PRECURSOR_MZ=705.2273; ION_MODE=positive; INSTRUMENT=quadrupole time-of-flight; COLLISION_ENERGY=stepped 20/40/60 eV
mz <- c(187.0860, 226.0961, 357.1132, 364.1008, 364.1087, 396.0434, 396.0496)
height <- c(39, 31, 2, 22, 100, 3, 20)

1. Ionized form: [2M+Na]+
2. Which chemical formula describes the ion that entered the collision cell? C36H32F2N6NaO6+
3. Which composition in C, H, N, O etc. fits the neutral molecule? C18H16FN3O3
4. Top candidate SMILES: CC(Cn1ncc2ccccc2c1=O)NC(=O)c1ccc(F)cc1O
